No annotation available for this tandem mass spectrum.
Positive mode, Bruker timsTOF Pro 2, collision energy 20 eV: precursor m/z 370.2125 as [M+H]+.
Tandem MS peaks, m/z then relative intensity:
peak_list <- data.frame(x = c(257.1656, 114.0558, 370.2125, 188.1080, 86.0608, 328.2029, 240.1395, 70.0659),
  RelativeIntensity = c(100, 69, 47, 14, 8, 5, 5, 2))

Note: [M+H]+ assumed; M = 370.2125 - 1.0073 = 369.2052 Da.
Entry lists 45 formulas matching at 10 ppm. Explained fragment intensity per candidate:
C21H27N3O3 0.0 ppm, 100%
C12H29FN7O3P -0.3 ppm, 100%
C11H25F2N9O3 +1.0 ppm, 100%
C15H28N7O2P +2.7 ppm, 100%
C14H24FN9O2 +4.1 ppm, 100%
Coverage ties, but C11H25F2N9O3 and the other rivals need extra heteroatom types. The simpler C21H27N3O3 is right (0.0 ppm; RDBE 10).
Product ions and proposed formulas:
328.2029 C19H26N3O2+, loss of ketene (C2H2O)
257.1656 C16H21N2O+, loss of C5H7NO2
240.1395 C16H18NO+, loss of C5H10N2O2
188.1080 C12H14NO+, loss of C9H14N2O2
114.0558 C5H8NO2+, loss of C16H20N2O
86.0608 C4H8NO+, loss of C17H20N2O2
Hence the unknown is CC(=O)N(C)CC(=O)N1CCCC1c1nc(-c2ccccc2)c(C(C)C)o1, corresponding to C21H27N3O3.
